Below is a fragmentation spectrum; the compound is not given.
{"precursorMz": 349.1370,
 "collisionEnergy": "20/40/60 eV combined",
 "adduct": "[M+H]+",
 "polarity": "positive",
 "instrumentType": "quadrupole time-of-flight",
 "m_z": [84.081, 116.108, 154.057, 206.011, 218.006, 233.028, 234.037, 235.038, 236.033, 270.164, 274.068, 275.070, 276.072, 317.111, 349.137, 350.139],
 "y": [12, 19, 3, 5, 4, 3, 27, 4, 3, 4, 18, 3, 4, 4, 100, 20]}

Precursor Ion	C13H25N4O3S2+
Formula	C13H24N4O3S2
Rdbe	4
Groups	methoxy, tertiary amine, sulfonamide, piperazine, thiazole
Smiles	CC1CN(c2nc(C)c(S(N)(=O)=O)s2)CC(C)N1CCOC
